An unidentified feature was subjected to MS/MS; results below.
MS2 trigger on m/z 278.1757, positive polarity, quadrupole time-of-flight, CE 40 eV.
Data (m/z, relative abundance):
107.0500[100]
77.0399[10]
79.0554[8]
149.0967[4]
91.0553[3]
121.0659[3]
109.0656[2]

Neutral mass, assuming [M+H]+: 278.1757 - 1.0073 = 277.1684 Da.
Filtering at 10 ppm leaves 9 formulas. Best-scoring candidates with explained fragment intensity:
C16H23NO3 +2.3 ppm, 100%
C14H20FN5 -6.7 ppm, 20%
C9H20FN7O2 +7.8 ppm, 19%
m/z 107.0500 fits C16H23NO3 (as C7H7O+) and rules out C14H20FN5.
On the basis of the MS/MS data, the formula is C16H23NO3 (+2.3 ppm; 6 rings and double bonds).
So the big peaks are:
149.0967 C10H13O+, loss of C6H11NO2
121.0659 C8H9O+, loss of C8H15NO2
107.0500 C7H7O+, loss of C9H17NO2
91.0553 C7H7+, loss of C9H17NO3; benzyl/tropylium
79.0554 C6H7+, loss of C10H17NO3
77.0399 C6H5+, loss of C10H19NO3; phenyl
Rough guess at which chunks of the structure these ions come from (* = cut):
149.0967 *Cc1ccccc1OC(C)C
107.0500 *Cc1ccccc1O*
91.0553 *Cc1ccccc1*
79.0554 *c1ccccc1*
Our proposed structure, CC(C)Oc1ccccc1CN1CC(C)C(C(=O)O)C1, matches the formula C16H23NO3.
Remember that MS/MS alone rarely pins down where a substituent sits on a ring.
